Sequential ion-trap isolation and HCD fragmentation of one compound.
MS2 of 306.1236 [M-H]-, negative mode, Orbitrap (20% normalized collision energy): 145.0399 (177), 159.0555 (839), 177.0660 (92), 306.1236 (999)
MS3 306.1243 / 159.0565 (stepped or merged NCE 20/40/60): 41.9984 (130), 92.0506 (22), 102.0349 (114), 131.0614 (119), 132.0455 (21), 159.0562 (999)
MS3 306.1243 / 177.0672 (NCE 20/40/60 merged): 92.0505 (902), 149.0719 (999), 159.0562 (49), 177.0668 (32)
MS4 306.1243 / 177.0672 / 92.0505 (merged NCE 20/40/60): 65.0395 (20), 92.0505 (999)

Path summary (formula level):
C18H16N3O2-, minus C9H9NO gives C9H7N2O-
formula	C18H17N3O2
smiles	Cc1cc(C)cc(NC(=O)Cn2cnc3ccccc3c2=O)c1
